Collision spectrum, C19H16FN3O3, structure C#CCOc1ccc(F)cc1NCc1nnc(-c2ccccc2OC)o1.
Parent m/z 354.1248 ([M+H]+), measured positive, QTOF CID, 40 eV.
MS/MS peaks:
INTENSE: 135.045 139.043 [C7H6FNO+] 177.067 138.035 [C7H5FNO+] 149.040 [C9H6FO+]. MODERATE: 190.074 [C10H10N2O2+] 105.034 [C7H5O+] 137.028 [C7H4FNO+] 165.047 121.045 [C8H6F+]. FAINT: 150.072 [C9H9FN+] 134.037 130.065 [C9H8N+] 107.049 [C7H7O+] 101.039 [C8H5+] 77.039 [C6H5+].
Collision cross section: 181.9
